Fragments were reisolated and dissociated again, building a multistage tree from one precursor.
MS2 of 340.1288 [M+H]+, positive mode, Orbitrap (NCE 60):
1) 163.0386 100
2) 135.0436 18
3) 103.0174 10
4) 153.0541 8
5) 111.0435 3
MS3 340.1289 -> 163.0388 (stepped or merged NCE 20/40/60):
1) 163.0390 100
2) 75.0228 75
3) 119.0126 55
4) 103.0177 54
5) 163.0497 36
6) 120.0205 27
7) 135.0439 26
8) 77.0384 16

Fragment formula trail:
C18H18N3O4+ -(C9H11N3O)-> C9H7O3+
Formula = C18H17N3O4
Smiles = COC(=O)c1ccc(C(=O)NCC(c2ccco2)n2cccn2)cc1
